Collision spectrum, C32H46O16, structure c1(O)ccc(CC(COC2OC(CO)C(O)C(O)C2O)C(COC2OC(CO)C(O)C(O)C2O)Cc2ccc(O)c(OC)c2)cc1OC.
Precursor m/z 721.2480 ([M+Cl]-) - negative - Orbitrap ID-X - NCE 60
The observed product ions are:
59.0134 <100%> (C2H3O2-); 71.0134 <35%> (C3H3O2-); 165.0553 <55%>; 361.1645 <62%>
